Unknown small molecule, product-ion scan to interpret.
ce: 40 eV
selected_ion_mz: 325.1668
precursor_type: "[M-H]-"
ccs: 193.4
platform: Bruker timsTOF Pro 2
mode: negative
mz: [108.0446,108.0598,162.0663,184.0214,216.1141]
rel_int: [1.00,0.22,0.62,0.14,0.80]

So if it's [M-H]-, the molecule itself is 325.1668 + 1.0073 = 326.1741 Da.
Taking C18H22N4O2 from the 31 candidates at 10 ppm (-0.6 ppm error, RDBE 10).
Sub-formulas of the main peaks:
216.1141 C12H14N3O-, loss of C6H7NO
162.0663 C8H8N3O-, loss of C10H13NO
108.0446 C6H6NO-, loss of C12H15N3O
Compound: 2-{[1-(3-cyclopropyl-1H-pyrazole-4-carbonyl)piperidin-4-yl]oxy}-5-methylpyridine. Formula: C18H22N4O2. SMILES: Cc1ccc(OC2CCN(C(=O)c3c[nH]nc3C3CC3)CC2)nc1.
